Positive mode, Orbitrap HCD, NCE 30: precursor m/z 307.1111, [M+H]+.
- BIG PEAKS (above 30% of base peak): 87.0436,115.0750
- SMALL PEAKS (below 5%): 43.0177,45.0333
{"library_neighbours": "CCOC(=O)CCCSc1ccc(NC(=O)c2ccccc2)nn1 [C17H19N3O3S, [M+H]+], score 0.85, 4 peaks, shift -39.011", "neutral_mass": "306.1038", "formula": "C15H18N2O3S", "fragments": "115.0750 C6H11O2+, 87.0436 C4H7O2+", "smiles": "CCOC(=O)CCCSc1nc2ccccc2c(=O)n1C"}
